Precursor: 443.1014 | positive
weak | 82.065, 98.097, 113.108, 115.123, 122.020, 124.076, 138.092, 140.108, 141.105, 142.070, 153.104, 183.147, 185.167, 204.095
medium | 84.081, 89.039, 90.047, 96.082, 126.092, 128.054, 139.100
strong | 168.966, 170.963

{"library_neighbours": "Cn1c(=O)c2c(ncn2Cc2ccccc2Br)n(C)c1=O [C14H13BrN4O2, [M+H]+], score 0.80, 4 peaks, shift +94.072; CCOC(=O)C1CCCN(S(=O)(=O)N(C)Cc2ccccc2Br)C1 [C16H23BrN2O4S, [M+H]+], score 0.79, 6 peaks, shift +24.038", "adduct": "[M+H]+", "formula": "C19H27BrN2O3S", "smiles": "CC(C)C(=O)NCC1CCCN(C(=O)CS(=O)Cc2ccc(Br)cc2)C1", "instrument": "Bruker timsTOF Pro 2", "collision_energy": "60 eV", "ccs": "193.7"}
